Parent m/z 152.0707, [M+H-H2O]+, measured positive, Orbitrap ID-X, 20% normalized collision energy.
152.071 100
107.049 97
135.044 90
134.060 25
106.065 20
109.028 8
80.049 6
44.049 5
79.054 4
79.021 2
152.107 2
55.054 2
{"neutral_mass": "169.0739", "candidate_formulas": "C8H11NO3 (+0.6 ppm), C6H13F2NS (+1.8 ppm)", "formula": "C8H11NO3", "fragments": "135.044 C8H7O2+, 134.060 C8H8NO+, 107.049 C7H7O+", "neutral_losses": "H3N (ammonia) to 135.044, H2O (water) to 134.060", "class": "Benzenoids > Phenols > Benzenediols", "np_class": "Alkaloids; Tyrosine alkaloids", "smiles": "NCC(O)c1ccc(O)c(O)c1", "name": "norepinephrine"}
